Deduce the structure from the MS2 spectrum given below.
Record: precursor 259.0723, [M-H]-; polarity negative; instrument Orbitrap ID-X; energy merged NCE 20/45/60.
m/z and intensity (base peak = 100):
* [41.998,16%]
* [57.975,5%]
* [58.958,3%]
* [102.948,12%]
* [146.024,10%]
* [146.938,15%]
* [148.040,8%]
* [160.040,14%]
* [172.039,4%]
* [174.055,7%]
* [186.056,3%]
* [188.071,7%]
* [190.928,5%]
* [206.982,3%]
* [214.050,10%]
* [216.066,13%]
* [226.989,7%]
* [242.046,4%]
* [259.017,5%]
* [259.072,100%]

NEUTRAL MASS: 260.0797
NEUTRAL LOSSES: CHNO (isocyanic acid) to 216.066
FORMULA: C13H12N2O4
SMILES: O=C1CCC(N2Cc3ccc(O)cc3C2=O)C(=O)N1
